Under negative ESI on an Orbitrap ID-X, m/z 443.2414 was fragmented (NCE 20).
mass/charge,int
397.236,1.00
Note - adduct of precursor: [M+HCOO]-
What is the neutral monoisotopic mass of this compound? 398.2430
Formulas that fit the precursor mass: C21H30N6O2 (+0.4 ppm), C21H38N2OS2 (+1.6 ppm), C15H36Cl2N8 (-2.0 ppm), C13H34N8O4S (+2.1 ppm), C16H31ClN10 (+2.6 ppm); 26 CHNOPSFCl formulas within 5 ppm
Assigned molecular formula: C21H30N6O2
Formula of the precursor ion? C22H31N6O4-
Tentative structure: Cc1cc(N2CCN(C(=O)c3n[nH]c4c3CC(C)OC4C)CC2)nc(C(C)C)n1
